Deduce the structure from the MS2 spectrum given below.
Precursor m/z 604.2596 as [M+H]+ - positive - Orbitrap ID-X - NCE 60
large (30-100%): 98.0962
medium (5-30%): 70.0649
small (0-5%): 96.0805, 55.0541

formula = C32H35ClFN7O2
smiles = C=C(F)C(=O)N1CCN(c2nc(OCC3CCCN3C)nc3c2CCN(c2cccc4cccc(Cl)c24)C3)CC1CC#N
